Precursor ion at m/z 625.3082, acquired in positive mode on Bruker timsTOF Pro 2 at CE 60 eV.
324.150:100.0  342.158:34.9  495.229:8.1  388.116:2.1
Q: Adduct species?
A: [2M+Na]+
Q: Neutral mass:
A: 301.1590
Q: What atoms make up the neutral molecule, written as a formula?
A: C17H20FN3O
Q: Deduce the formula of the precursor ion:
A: C34H40F2N6NaO2+
